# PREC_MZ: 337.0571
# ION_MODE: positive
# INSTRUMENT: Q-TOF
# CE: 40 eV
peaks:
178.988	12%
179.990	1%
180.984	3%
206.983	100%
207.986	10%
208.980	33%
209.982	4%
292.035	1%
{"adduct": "[M+H]+", "formula": "C13H12ClF3N2O3", "smiles": "NC(=O)C1CN(C(=O)c2cc(Cl)cc(C(F)(F)F)c2)CCO1"}
